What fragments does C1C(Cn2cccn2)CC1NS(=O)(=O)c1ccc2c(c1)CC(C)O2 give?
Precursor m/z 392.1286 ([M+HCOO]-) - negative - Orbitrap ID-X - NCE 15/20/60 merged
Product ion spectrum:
mass,int %,assignment
346.1230,100,C17H20N3O3S-
238.0535,37,C11H12NO3S-
197.0269,14,C9H9O3S-
63.9619,13,O2S-
44.9977,7,
64.9697,6,HO2S-
148.0522,5,
133.0652,4,C9H9O-
205.0193,4,
67.0296,3,C3H3N2-
196.0191,2,
